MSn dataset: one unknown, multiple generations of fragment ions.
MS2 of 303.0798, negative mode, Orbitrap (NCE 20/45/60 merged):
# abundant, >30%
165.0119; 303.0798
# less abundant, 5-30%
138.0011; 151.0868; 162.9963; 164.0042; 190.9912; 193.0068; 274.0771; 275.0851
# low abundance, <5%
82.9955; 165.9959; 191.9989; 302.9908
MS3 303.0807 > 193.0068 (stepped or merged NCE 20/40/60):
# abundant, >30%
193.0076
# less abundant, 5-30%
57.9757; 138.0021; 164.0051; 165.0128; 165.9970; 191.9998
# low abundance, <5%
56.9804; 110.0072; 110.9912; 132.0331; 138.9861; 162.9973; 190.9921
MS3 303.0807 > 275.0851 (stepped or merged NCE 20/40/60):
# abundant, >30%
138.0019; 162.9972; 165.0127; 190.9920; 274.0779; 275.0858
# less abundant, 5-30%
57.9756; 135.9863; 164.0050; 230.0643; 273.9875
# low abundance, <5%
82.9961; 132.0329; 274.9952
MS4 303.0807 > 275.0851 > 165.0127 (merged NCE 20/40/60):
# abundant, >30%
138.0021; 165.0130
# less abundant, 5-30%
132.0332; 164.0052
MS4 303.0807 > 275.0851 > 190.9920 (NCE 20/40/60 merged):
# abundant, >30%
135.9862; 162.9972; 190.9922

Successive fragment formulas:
C15H15N2O3S- -(C7H10O)-> C8H5N2O2S-
C15H15N2O3S- -(CO)-> C14H15N2O2S- -(C7H10O)-> C7H5N2OS-
C15H15N2O3S- -(CO)-> C14H15N2O2S- -(C6H12)-> C8H3N2O2S-
Ionized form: [M-H]-. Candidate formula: C15H16N2O3S. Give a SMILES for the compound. O=C(Nc1nc2cc3c(cc2s1)OCO3)C1CCCCC1.
